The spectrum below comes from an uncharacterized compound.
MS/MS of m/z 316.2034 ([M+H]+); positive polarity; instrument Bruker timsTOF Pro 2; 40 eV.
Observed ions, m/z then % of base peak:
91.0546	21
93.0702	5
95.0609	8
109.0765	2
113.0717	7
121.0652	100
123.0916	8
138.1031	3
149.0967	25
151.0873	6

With [M+H]+ as the ion type, we get M = 316.2034 - 1.0073 = 315.1961.
Against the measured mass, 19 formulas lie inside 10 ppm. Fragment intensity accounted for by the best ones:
C15H26FN3O3 +1.0 ppm, 100%
C18H25N3O2 +4.6 ppm, 100%
C15H29N3O2S -6.1 ppm, 100%
Equal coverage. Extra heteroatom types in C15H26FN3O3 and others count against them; C18H25N3O2 stands (+4.6 ppm, RDBE 8).
Proposed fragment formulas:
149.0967 C10H13O+, loss of C8H13N3O
123.0916 C7H11N2+, loss of C11H15NO2
121.0652 C8H9O+, loss of C10H17N3O
95.0609 C5H7N2+, loss of C13H19NO2
91.0546 C7H7+, loss of C11H19N3O2; benzyl/tropylium
Fragments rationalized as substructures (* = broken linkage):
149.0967 *C(C)Cc1ccccc1OC
121.0652 *Cc1ccccc1OC
95.0609 *C(*)c1nccn1C
91.0546 *Cc1ccccc1*
So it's COc1ccccc1CC(C)NC1CCOC1c1nccn1C, which fits C18H25N3O2.
